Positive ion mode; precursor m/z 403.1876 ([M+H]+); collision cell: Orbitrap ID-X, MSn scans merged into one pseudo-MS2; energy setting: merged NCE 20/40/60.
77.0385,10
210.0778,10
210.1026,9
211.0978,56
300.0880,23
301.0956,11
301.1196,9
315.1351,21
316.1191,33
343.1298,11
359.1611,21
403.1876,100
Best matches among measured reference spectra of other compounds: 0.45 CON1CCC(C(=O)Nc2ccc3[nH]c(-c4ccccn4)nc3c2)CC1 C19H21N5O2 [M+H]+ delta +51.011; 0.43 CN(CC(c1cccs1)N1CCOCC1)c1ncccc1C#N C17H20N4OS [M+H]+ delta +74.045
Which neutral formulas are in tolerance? C22H22N6O2 (-0.2 ppm), C15H32Cl2N4O4 (+0.7 ppm), C15H27F4N4O2P (-1.1 ppm), C30H23F (+4.8 ppm); 60 CHNOPSFCl formulas within 5 ppm
Elemental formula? C22H22N6O2
Write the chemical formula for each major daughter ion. 359.1611 C20H19N6O+, 316.1191 C18H14N5O+, 300.0880 C17H10N5O+
Q: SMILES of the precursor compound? COc1ccc(Nc2nc(N3CCOCC3)c3cnn(-c4ccccc4)c3n2)cc1
